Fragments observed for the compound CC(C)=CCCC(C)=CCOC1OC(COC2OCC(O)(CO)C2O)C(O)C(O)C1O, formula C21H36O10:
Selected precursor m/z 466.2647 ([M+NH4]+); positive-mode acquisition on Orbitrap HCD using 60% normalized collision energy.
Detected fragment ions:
{57.0334, 9},
{69.0332, 23},
{79.0540, 9},
{81.0696, 100},
{85.0281, 20},
{87.0438, 10},
{95.0853, 25},
{97.0282, 14}
